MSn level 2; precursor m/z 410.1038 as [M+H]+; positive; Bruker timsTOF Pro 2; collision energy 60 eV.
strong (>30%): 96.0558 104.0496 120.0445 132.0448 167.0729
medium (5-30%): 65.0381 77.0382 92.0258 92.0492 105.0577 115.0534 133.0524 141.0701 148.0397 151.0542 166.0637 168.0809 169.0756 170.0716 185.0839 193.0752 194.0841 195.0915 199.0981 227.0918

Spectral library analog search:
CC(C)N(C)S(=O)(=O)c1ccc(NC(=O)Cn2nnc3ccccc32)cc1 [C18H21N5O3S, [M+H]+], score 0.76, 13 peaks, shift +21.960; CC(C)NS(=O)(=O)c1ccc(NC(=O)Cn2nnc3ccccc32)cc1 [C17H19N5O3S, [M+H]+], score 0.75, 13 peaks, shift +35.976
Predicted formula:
C18H15N7O3S
Fragment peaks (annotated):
132.0448 C8H6NO+, 120.0445 C7H6NO+, 105.0577 C7H7N+, 104.0496 C7H6N+, 96.0558 C4H6N3+, 92.0492 C6H6N+, 92.0258 C4H2N3+, 77.0382 C6H5+
Which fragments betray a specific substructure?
77.0382 = phenyl
What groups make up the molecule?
amide; sulfonamide; benzene ring; pyrimidine
In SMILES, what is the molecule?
O=C(Cn1nnc2ccccc21)Nc1ccc(S(=O)(=O)Nc2ncccn2)cc1
